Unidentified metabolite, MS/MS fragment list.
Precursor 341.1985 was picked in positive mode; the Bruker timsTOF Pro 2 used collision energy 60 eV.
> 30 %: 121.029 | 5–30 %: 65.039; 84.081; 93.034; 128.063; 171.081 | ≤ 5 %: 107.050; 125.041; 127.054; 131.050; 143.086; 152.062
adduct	[M+H]+
neutral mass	340.1899
precursor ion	C19H25N4O2+
diagnostic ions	84.081 = tetrahydropyridinium (piperidine type)
formula	C19H24N4O2
smiles	O=C(c1ccccc1OC1CCCC1)N1CCCC(n2cncn2)C1
name	1-[2-(cyclopentyloxy)benzoyl]-3-(1H-1,2,4-triazol-1-yl)piperidine
